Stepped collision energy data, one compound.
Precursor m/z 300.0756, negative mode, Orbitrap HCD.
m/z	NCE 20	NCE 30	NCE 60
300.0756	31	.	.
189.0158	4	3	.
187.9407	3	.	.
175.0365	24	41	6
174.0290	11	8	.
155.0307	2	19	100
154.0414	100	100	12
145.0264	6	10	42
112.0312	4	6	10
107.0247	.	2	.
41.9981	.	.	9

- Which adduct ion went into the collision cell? [M-H]-
- Proposed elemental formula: C13H11F4N3O
- Structure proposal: FC(F)(F)c1ccc(C(O)CNc2ncc(F)cn2)cc1
